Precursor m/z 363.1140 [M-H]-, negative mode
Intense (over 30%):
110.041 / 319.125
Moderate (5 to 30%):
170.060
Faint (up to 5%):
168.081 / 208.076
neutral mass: 364.1223
candidate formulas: C13H18F6N2O3 (-2.4 ppm), C21H17FN2O3 (-2.9 ppm), C12H19F2N6O3P (-3.2 ppm); 59 CHNOPSFCl formulas within 5 ppm
formula: C21H17FN2O3
precursor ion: C21H16FN2O3-
neutral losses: CO2 (carbon dioxide) to 319.125
rdbe: 14
groups: amide, carbamate, benzene ring, aryl fluoride
smiles: O=C(NCC1CN(c2ccc(F)cc2)C(=O)O1)c1cccc2ccccc12
instrument: Orbitrap ID-X
collision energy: NCE 20
